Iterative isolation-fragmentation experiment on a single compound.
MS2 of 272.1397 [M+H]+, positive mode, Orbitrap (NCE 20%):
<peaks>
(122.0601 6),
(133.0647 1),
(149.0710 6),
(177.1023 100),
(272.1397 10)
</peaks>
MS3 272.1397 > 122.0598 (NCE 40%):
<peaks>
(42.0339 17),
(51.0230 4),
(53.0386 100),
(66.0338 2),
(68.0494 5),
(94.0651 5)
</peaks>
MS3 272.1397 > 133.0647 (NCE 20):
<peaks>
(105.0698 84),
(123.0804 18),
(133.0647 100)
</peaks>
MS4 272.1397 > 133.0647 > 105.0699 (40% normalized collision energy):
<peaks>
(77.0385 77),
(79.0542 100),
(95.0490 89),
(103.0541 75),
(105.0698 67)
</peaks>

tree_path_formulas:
C15H18N3O2+ -(C8H10N2O)-> C7H8NO+
1. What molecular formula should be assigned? C15H17N3O2
2. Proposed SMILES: CCN(C(=O)c1oc(C2CC2)nc1C)c1ccncc1
